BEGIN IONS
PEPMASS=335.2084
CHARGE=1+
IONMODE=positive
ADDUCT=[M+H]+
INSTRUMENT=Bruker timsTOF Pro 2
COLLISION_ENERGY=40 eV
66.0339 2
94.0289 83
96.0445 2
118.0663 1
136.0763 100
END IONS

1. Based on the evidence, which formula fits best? C17H26N4O3
2. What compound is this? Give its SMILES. CC(C)n1cccc1C(=O)N1CCN(C2(C(N)=O)CCOC2)CC1
